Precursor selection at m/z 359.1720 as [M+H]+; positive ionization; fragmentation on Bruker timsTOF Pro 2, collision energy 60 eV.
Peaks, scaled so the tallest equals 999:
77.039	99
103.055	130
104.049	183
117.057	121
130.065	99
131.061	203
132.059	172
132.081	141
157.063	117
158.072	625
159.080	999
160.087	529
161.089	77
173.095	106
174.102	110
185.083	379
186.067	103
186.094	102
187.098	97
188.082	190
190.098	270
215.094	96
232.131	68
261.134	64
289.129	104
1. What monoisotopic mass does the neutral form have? 358.1641
2. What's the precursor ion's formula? C18H23N4O4+
3. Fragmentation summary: 289.129 C14H17N4O3+, 190.098 C10H12N3O+, 188.082 C10H10N3O+, 186.067 C10H8N3O+, 185.083 C10H9N4+, 174.102 C10H12N3+, 160.087 C9H10N3+, 158.072 C9H8N3+
4. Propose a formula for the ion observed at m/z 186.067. C10H8N3O+
5. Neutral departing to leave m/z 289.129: C4H6O
6. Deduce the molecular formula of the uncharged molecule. C18H22N4O4
7. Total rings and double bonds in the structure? 10
8. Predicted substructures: carboxylic acid; amide; pyridine; morpholine; pyrazole
9. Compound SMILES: CC(C)n1ncc2c(C(=O)N3CCOC(C(=O)O)C3)cc(C3CC3)nc21
